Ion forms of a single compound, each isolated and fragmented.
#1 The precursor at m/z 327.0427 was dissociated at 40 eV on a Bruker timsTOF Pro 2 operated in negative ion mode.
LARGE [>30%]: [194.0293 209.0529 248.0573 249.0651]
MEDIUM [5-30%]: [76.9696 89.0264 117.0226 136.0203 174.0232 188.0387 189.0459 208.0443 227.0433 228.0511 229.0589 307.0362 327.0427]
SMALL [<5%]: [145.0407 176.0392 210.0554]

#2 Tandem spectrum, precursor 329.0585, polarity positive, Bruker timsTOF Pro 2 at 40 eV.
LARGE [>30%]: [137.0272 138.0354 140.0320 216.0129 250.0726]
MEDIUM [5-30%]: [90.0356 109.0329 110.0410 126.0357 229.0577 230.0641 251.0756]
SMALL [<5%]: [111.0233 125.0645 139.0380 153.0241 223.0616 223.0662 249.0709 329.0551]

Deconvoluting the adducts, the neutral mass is 328.0500 from 327.0427 as [M-H]-; 328.0512 from 329.0585 as [M+H]+.
Q: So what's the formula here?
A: C11H12F4N2O3S
Q: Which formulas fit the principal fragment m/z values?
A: from the [M-H]- precursor, 249.0651 C10H9F4N2O-, 229.0589 C10H8F3N2O-, 227.0433 C10H6F3N2O-, 209.0529 C10H7F2N2O-, 117.0226 C7H3NO-
Q: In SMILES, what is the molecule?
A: CN(CC(F)(F)F)C(=O)c1ccc(F)c(NS(C)(=O)=O)c1
